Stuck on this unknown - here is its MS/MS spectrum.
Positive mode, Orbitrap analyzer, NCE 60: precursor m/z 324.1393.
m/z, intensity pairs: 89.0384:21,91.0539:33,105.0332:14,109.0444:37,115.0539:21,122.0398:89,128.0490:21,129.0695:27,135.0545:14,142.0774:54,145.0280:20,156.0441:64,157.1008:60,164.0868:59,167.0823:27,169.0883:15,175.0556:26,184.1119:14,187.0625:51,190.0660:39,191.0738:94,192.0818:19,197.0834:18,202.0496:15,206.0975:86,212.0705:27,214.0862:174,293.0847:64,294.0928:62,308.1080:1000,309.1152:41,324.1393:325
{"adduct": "[M+H]+", "formula": "C20H18FNO2", "smiles": "CC(C)c1cc(O)c(-c2ccccc2)c(=O)n1-c1ccc(F)cc1"}
